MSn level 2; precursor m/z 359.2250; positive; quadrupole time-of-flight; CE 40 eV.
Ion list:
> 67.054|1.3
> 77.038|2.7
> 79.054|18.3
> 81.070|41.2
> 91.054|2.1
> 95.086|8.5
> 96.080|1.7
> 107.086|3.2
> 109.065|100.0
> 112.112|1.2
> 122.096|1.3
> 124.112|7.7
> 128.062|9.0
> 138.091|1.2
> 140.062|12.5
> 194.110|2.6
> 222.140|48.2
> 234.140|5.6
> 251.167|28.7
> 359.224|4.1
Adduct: [M+H]+
Formula: C20H27FN4O
Smiles: Cc1ncnc(N2CCCC23CCN(C(=O)C2C4CCCC42)CC3)c1F
